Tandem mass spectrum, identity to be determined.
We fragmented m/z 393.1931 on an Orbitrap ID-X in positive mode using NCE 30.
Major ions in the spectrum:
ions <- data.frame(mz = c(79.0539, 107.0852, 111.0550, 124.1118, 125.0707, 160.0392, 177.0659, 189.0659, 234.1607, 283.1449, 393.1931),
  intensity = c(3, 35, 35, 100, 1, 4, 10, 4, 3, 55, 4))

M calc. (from [M+H]+): 393.1931 - 1.0073 = 392.1858 Da
Note: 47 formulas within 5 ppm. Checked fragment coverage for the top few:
C19H25FN4O4 -0.4 ppm, 100%
C20H29N2O4P -1.7 ppm, 100%
C22H24N4O3 +2.5 ppm, 100%
Fragment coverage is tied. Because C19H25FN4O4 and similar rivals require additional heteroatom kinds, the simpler C22H24N4O3 is chosen (+2.5 ppm; RDBE 13).
Reading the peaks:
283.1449 C17H19N2O2+, loss of C5H6N2O
177.0659 C9H9N2O2+, loss of C13H16N2O
124.1118 C8H14N+, loss of C14H11N3O3
111.0550 C5H7N2O+, loss of C17H18N2O2
107.0852 C8H11+, loss of C14H14N4O3
Explained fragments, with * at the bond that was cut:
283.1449 *CC12CCCC1CN(C(=O)Cc1noc3ccccc13)C2
177.0659 *N(*)C(=O)Cc1noc2ccccc12
124.1118 *CC12CCCC1CN(*)C2
111.0550 *Oc1ncc(C)cn1
Final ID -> Cc1cnc(OCC23CCCC2CN(C(=O)Cc2noc4ccccc24)C3)nc1 | C22H24N4O3
